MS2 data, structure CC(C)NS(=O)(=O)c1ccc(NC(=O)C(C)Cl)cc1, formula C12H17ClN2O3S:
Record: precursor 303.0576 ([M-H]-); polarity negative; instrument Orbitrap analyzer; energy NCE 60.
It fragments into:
strong (>30%): 122.0240 145.0524 146.0603 161.0473
medium (5-30%): 92.0499 94.0291 267.0797
weak (<5%): 63.9618 134.0240 144.0447 148.0397 160.0634 163.0629 213.0694
